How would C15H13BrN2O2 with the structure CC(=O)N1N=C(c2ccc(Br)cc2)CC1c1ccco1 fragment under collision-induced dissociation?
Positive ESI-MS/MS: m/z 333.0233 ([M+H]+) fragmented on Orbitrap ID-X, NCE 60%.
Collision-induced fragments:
m/z,Abund,label
65.0382,3,C5H5+
117.0569,6,C8H7N+
144.0678,100,C9H8N2+
167.0728,5,C12H9N+
182.9551,2,
195.9755,5,C8H7BrN+
222.9866,60,C9H8BrN2+
273.9866,3,C13H9BrNO+
